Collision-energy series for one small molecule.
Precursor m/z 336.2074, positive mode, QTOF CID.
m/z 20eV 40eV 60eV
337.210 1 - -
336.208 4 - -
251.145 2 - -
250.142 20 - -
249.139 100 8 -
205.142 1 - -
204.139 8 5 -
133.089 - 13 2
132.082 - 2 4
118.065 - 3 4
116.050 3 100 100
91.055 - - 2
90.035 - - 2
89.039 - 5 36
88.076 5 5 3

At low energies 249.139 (C17H17N2+) dominates the spectrum; 116.050 (C8H6N+) does so at high energies.
adduct	[M+H]+
fragments	249.139 C17H17N2+, 133.089 C9H11N+, 116.050 C8H6N+, 89.039 C7H5+
formula	C21H25N3O
smiles	C1CN(C(CNCc2cccc(C#N)c2)c2cccc(C)c2)CCO1
